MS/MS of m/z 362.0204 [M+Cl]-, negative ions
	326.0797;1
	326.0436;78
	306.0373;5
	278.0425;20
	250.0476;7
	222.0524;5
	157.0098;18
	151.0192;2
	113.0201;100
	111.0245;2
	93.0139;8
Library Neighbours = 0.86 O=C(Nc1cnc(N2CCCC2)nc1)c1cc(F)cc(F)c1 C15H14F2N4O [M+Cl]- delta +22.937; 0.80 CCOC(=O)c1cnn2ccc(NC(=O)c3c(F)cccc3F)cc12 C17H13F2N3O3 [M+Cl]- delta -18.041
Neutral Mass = 327.0519
Formula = C15H9F4NO3
Fragments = 326.0436 C15H8F4NO3-; 306.0373 C15H7F3NO3-; 278.0425 C14H7F3NO2-; 113.0201 C6H3F2-; 93.0139 C6H2F-
Rdbe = 10
Smiles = O=C(COC(=O)c1ccc(F)cc1F)Nc1cc(F)cc(F)c1
Instrument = Orbitrap ID-X
Collision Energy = stepped or merged NCE 15/20/60
